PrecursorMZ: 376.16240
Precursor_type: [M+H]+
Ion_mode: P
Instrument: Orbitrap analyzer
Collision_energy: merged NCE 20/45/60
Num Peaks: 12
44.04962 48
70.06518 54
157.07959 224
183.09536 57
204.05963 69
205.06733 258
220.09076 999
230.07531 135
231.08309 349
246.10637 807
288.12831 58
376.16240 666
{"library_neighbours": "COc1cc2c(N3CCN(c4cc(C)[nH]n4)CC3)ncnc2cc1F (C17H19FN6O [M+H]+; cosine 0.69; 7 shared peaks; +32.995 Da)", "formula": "C18H25N5S2", "fragments": "288.12831 C14H18N5S+, 246.10637 C13H16N3S+, 231.08309 C12H13N3S+, 230.07531 C12H12N3S+, 220.09076 C11H14N3S+, 205.06733 C10H11N3S+, 204.05963 C10H10N3S+, 157.07959 C7H13N2S+", "smiles": "CC(C)c1cc2c(N3CCN(C4=NCC(C)(C)S4)CC3)ncnc2s1", "name": "MI-3"}
